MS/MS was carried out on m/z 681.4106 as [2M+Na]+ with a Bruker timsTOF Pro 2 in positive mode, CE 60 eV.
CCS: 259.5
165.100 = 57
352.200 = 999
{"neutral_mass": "329.2103", "formula": "C19H27N3O2", "fragments": "352.200 C19H27N3NaO2+, 165.100 C7H14N2NaO+", "rdbe": "8", "smiles": "CC(=O)N1CCCN(C(=O)NCC2(c3ccccc3C)CC2)CC1"}
